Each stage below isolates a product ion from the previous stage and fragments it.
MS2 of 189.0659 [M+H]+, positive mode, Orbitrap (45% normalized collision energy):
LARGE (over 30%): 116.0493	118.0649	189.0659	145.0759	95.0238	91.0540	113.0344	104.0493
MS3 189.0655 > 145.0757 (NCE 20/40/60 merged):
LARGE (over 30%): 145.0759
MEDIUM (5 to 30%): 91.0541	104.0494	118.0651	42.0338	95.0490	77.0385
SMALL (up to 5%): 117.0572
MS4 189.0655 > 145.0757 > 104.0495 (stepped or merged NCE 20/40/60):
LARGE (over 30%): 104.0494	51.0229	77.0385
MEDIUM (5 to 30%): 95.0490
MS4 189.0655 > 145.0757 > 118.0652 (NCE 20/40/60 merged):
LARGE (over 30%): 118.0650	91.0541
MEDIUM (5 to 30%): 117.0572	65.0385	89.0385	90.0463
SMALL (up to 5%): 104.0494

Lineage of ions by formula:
C10H9N2O2+ -(CO2)-> C9H9N2+ -(C2H3N)-> C7H6N+
C10H9N2O2+ -(CO2)-> C9H9N2+ -(CHN)-> C8H8N+
1. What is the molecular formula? C10H8N2O2
2. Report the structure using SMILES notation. O=C(O)c1cncn1-c1ccccc1
